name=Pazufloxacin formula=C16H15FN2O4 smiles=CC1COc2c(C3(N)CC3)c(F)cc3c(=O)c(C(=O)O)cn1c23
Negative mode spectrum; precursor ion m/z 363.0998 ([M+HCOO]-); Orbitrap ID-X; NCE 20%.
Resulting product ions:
High (30-100%):
44.9976 [CHO2-]
Mid (5-30%):
273.1035 [C15H14FN2O2-] / 317.0932 [C16H14FN2O4-]
Low (0-5%):
232.0647
